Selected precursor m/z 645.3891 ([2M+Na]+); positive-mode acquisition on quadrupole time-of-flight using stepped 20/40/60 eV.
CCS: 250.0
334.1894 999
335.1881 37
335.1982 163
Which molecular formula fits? C19H25N3O. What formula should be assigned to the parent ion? C38H50N6NaO2+. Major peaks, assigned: 334.1894 C19H25N3NaO+.
